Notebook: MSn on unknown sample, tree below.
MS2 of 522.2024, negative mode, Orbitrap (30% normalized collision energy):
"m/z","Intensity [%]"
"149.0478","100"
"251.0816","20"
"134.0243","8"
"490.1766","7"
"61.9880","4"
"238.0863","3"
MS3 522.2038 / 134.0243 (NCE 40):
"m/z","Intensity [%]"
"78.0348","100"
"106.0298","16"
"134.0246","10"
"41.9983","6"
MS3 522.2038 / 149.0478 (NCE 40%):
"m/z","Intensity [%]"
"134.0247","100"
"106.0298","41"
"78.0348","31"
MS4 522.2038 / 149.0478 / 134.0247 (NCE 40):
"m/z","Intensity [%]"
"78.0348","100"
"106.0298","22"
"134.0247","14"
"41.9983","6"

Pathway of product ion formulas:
C31H28N3O5-, minus C24H24N2O3 gives C7H4NO2-
C31H28N3O5-, minus C23H21N2O3 gives C8H7NO2-, minus CH3 gives C7H4NO2-
{"adduct": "[M-H]-", "formula": "C31H29N3O5", "class": "Organoheterocyclic compounds > Diazanaphthalenes > Benzodiazines", "smiles": "COc1ccc(C2Nc3cccc(O)c3C(=O)N2Cc2ccccc2)cc1COc1ccc(NC(C)=O)cc1"}
